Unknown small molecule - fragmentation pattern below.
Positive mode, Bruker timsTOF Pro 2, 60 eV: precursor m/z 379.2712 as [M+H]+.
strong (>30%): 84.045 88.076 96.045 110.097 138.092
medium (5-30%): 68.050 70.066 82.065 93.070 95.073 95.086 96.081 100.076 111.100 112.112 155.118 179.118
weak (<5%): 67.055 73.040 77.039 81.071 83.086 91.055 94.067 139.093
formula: C20H34N4O3
smiles: CCC1(N2CCOCC2)CCN(C(=O)NC2CC(=O)N(C3CC3C)C2)CC1
